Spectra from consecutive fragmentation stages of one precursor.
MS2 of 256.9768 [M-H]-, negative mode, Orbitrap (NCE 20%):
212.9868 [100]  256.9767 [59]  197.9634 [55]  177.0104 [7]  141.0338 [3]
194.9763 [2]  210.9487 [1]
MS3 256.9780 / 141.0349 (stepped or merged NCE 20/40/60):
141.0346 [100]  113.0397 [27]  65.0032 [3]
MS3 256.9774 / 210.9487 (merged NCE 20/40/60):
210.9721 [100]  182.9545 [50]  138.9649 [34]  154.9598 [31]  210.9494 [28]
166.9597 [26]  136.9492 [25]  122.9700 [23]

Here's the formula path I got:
C11H7Cl2O3-, minus CH2Cl2O2 gives C10H5O-
Formula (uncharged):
C11H8Cl2O3
Write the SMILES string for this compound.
O=C(c1ccc(Cl)c(Cl)c1)C1CC1C(=O)O
